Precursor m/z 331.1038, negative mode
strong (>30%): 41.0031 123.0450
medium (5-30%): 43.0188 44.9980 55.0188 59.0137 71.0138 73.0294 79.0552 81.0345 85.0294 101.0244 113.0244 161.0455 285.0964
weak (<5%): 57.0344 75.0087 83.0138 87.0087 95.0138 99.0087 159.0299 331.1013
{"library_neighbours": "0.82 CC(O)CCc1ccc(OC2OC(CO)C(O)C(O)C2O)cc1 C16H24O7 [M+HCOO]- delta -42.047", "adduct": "[M+HCOO]-", "neutral_mass": "286.1053", "formula": "C13H18O7", "rdbe": "5", "smiles": "Cc1cc(O)cc(OC2OC(CO)C(O)C(O)C2O)c1", "name": "Orcinol glucoside", "reported_from": "Molineria capitulata, Helichrysum arenarium, Curculigo orchioides, among others", "instrument": "Orbitrap ID-X, MSn scans merged into one pseudo-MS2", "collision_energy": "NCE 15/20/40/60 merged"}
